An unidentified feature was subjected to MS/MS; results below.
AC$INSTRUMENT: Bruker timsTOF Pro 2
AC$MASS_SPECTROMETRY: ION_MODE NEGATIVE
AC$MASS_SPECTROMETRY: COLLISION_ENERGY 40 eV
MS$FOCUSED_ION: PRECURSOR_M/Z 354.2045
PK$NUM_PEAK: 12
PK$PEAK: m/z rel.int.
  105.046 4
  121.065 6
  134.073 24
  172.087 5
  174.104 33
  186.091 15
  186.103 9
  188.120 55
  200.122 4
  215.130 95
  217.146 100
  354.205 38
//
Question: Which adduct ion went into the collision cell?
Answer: [M-H]-
Question: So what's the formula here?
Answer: C18H25N7O
Question: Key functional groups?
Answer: amide, pyrrolidine
Question: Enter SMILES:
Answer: CCn1nnc(C)c1C(=O)N1CC(c2nc(C3CC3)n[nH]2)C(C2CC2)C1
